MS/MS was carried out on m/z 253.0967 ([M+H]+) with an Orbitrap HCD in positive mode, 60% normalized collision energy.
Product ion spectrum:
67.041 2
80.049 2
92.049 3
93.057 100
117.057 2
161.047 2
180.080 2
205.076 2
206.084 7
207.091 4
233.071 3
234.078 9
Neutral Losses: CH2O2 (formic acid (or H2O + CO)) to 207.091
Formula: C15H12N2O2
Smiles: c12ccccc1n(Cc1ccncc1)c(C(=O)O)c2
Name: 1-[(pyridin-4-yl)methyl]-1H-indole-2-carboxylic acid
